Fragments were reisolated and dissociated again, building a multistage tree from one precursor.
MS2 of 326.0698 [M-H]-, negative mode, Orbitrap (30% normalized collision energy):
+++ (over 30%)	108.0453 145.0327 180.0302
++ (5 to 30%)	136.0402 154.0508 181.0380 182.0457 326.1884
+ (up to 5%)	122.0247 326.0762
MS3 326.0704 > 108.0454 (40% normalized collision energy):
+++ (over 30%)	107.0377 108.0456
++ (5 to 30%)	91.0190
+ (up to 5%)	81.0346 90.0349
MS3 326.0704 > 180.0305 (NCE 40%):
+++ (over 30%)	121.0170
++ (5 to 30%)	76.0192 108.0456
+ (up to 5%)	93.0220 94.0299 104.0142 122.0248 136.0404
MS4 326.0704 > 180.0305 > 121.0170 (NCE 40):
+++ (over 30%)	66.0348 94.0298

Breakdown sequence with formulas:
C14H16NO6S- -(C8H10O5S)-> C6H6NO-
C14H16NO6S- -(C6H10O2S)-> C8H6NO4- -(C2H3O2)-> C6H3NO2-
Deduce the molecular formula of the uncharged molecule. C14H17NO6S. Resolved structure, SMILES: COc1cc(C(=O)O)cc(NS(=O)(=O)C2=CCCCC2)c1O.
